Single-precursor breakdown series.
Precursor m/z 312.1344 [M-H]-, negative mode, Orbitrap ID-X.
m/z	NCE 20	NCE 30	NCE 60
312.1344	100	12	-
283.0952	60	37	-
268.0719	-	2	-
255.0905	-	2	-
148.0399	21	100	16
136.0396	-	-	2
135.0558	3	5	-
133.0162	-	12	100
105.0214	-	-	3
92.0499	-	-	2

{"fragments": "283.0952 C15H13N3O3-, 148.0399 C8H6NO2-", "formula": "C17H19N3O3", "smiles": "CCOc1ccc(C=NNC(=O)c2ccc(C)nc2)cc1OC"}
